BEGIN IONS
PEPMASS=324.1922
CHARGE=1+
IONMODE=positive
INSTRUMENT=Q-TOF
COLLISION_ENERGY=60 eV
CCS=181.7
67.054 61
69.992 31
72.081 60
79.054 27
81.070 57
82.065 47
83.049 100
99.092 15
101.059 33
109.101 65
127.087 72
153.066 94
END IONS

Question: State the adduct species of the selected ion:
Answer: [M+H]+
Question: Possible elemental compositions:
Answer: C16H25N3O4 (+1.3 ppm), C19H24F3N (-3.6 ppm), C14H30FN3S2 (-4.9 ppm); 24 CHNOPSFCl formulas within 10 ppm
Question: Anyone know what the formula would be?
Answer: C16H25N3O4
Question: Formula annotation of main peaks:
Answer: 153.066 C7H9N2O2+; 127.087 C6H11N2O+; 109.101 C8H13+; 83.049 C5H7O+; 82.065 C5H8N+; 81.070 C6H9+; 72.081 C4H10N+; 67.054 C5H7+
Question: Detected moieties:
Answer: carboxylic acid, urea
Question: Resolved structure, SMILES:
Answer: CC(C)c1cc(NC(=O)NC(C)C2CC(C(=O)O)C2(C)C)no1
